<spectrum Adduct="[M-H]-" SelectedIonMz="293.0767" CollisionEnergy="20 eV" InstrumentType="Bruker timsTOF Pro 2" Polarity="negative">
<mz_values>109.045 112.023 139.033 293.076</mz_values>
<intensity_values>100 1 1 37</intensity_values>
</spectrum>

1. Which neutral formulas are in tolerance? C14H15FN2O2S (+0.5 ppm), C22H11F (-1.7 ppm), C9H18N4O3S2 (+6.6 ppm); 48 CHNOPSFCl formulas within 10 ppm
2. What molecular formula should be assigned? C14H15FN2O2S
3. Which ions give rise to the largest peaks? 109.045 C7H6F-
4. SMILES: Cc1ncsc1CN(C)Cc1ccc(F)cc1C(=O)O
